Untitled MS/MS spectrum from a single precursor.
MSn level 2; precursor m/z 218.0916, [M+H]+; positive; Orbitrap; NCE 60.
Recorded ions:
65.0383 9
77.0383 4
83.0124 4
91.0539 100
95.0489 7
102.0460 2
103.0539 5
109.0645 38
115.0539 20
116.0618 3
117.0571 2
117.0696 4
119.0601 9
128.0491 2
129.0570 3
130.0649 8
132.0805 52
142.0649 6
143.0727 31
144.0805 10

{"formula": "C11H11N3O2", "smiles": "Cc1cccc(-n2nnc(C(=O)O)c2C)c1"}
